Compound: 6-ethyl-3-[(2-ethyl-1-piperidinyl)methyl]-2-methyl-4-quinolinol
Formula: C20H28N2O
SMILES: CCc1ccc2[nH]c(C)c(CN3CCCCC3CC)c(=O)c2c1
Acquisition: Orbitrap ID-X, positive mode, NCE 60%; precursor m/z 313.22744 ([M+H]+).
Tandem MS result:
faint, ≤ 5 % at m/z 55.05389 [C4H7+] 157.08801 [C11H11N+] 172.11204 [C12H14N+].
moderate, 5–30 % at m/z 114.12740 [C7H16N+] 185.08340 [C12H11NO+].
intense, > 30 % at m/z 200.10696 [C13H14NO+].
